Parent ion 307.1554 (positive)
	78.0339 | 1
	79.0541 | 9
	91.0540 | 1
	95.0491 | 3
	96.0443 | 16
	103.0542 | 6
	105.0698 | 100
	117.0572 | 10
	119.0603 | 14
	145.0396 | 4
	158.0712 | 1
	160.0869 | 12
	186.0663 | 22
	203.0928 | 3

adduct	[M+H]+
candidate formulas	C18H18N4O (+0.2 ppm), C14H23FO6 (+0.8 ppm), C13H18F4N4 (+4.5 ppm), C7H21ClF2N8O (-4.5 ppm); 13 CHNOPSFCl formulas within 5 ppm
formula	C18H18N4O
rdbe	12
groups	amide; benzene ring; pyridine; pyrazole
smiles	Cc1c(C(=O)NC(C)c2ccccc2)cnn1-c1ccccn1
instrument	Orbitrap ID-X
collision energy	NCE 60%
